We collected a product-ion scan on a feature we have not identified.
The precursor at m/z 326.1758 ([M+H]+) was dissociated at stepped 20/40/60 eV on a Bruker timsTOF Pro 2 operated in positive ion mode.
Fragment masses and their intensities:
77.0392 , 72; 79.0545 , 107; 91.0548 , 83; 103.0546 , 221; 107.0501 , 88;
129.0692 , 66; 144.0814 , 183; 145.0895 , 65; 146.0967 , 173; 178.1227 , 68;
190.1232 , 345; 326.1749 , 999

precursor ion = C20H24NO3+
diagnostic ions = 91.0548 = benzyl/tropylium; 77.0392 = phenyl
formula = C20H23NO3
groups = amide; alcohol; benzene ring; morpholine
smiles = CC1(c2ccccc2)CN(C(=O)C(CO)c2ccccc2)CCO1
